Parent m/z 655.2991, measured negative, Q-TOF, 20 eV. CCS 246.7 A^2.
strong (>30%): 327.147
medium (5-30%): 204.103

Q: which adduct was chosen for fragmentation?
[2M-H]-
Monoisotopic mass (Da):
328.1535
Elemental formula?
C17H20N4O3
MS2 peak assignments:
327.147 C17H19N4O3-, 204.103 C12H14NO2-
Tentative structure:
c1(C2CCN(C(=O)Nc3cnn(C)c3)CC2)ccccc1C(=O)O
